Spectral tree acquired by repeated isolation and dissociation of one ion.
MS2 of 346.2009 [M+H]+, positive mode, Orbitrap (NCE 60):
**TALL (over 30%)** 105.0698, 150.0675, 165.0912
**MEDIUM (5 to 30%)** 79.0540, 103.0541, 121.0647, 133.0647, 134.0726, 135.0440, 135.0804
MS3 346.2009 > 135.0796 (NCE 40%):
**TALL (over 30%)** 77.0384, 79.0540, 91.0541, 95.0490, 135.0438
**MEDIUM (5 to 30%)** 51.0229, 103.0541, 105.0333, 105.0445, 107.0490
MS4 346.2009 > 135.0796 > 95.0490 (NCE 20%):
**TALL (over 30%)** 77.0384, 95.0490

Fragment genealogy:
C20H28NO4+ -(C11H17NO3)-> C9H11O+ -(C3H4)-> C6H7O+
formula: C20H27NO4
class: Methoxybenzenes
smiles: COc1ccc(CCNCC(O)COc2cccc(C)c2)cc1OC
name: Bevantolol
